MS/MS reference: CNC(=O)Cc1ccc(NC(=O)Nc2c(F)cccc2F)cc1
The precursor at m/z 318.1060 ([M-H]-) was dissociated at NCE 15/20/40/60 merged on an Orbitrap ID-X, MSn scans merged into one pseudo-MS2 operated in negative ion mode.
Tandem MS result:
Big peaks [>30%]: 132.045 [C8H6NO-]; 163.087 [C9H11N2O-]. Mid-size peaks [5-30%]: 106.066 [C7H8N-]; 122.061 [C7H8NO-]; 128.032 [C6H4F2N-]; 189.066 [C10H9N2O2-]. Small peaks [<5%]: 41.998 [CNO-]; 58.030 [C2H4NO-]; 88.019 [C6H2N-]; 104.051 [C7H6N-]; 133.053 [C8H7NO-].
